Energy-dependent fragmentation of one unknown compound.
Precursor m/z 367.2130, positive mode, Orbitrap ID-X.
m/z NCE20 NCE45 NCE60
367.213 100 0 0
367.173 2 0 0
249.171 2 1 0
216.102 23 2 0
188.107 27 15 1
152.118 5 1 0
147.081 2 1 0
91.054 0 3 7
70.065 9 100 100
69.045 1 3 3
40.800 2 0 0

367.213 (C21H27N4O2+) dominates at low energy and 70.065 (C4H8N+) at high energy.
1. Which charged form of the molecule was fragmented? [M+H]+
2. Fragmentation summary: 216.102 C13H14NO2+; 188.107 C12H14NO+; 70.065 C4H8N+
3. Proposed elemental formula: C21H26N4O2
4. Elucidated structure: O=C(C1CCCN1C(=O)Cc1ccccc1)N1CCC(n2ccnc2)CC1
